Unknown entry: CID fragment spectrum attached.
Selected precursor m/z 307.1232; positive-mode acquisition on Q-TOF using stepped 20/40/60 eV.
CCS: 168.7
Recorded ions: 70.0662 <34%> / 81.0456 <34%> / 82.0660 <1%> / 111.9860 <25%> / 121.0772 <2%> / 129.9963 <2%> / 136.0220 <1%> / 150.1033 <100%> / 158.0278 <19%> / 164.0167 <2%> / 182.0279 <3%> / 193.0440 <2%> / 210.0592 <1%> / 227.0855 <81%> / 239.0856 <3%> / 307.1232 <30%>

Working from [M+H]+: M = 307.1232 - 1.0073 = 306.1159 Da.
Accurate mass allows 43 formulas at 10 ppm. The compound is C14H18N4O2S (+2.9 ppm, 8 rings plus double bonds).
Product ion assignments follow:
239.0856 C11H15N2O2S+, loss of C3H4N2
227.0855 C10H15N2O2S+, loss of C4H4N2
182.0279 C8H8NO2S+, loss of C6H11N3
158.0278 C6H8NO2S+, loss of C8H11N3
150.1033 C8H12N3+, loss of C6H7NO2S
111.9860 C4H2NOS+, loss of C10H17N3O
81.0456 C4H5N2+, loss of C10H14N2O2S
70.0662 C4H8N+, loss of C10H11N3O2S; pyrrolinium (proline/pyrrolidine immonium)
Identified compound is ethyl 2-{1-[(1H-imidazol-2-yl)methyl]pyrrolidin-2-yl}-1,3-thiazole-4-carboxylate; C14H18N4O2S; CCOC(=O)c1csc(C2CCCN2Cc2ncc[nH]2)n1
